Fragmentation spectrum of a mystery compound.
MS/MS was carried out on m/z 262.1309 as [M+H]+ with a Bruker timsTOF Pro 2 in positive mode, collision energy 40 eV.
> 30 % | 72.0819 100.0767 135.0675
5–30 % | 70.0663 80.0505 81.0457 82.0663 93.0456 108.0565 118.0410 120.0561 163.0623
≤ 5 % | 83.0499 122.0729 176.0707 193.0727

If [M+H]+ is correct, the neutral compound is 262.1309 - 1.0073 = 261.1236 Da.
Against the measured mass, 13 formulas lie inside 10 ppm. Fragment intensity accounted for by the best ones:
C9H16FN5O3 -0.4 ppm, 94%
C10H20N3O3P -2.3 ppm, 93%
C11H20ClN3O2 -3.0 ppm, 79%
C12H15N5O2 +4.0 ppm, 100%
C7H15F4N5O +9.0 ppm, 83%
The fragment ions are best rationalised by C12H15N5O2 (delta +4.0 ppm, RDBE 8).
The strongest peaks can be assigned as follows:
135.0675 C6H7N4+, loss of C6H9NO2
120.0561 C6H6N3+, loss of C6H10N2O2
100.0767 C5H10NO+, loss of C7H6N4O
93.0456 C5H5N2+, loss of C7H11N3O2
72.0819 C4H10N+, loss of C8H6N4O2
Result: (2R,6R)-2-methyl-6-[3-(5-methylpyrimidin-4-yl)-1,2,4-oxadiazol-5-yl]morpholine | C12H15N5O2 | c1(-c2ncncc2C)noc(C2CNCC(C)O2)n1
